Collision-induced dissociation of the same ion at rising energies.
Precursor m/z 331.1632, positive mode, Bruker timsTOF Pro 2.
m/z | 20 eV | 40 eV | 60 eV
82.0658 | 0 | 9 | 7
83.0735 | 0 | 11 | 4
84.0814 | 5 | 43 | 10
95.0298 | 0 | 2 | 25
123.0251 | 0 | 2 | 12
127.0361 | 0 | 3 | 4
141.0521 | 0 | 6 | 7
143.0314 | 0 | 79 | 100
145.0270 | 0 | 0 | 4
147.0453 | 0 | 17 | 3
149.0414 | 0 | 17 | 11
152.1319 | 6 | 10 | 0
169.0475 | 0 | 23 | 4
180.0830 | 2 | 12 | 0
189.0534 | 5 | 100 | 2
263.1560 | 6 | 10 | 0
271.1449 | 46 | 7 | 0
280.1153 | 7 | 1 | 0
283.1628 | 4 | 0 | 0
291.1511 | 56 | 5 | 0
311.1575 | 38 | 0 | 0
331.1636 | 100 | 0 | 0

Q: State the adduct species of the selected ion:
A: [M+H]+
Q: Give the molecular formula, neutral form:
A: C16H21F3N2O2
Q: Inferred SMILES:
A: CNC1CCN(C(=O)C(C)Oc2ccccc2C(F)(F)F)CC1
